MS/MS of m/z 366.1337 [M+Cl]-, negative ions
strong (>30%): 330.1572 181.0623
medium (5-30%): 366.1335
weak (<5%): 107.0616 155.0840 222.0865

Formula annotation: C16H21N5O3. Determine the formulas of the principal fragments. 330.1572 C16H20N5O3-; 181.0623 C8H9N2O3-; 155.0840 C7H11N2O2-; 107.0616 C6H7N2-. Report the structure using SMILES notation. n1oc(C(NC(=O)Nc2cnccc2C)C2CCOCC2)nc1C. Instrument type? Bruker timsTOF Pro 2. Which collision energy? 20 eV. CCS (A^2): 260.4.
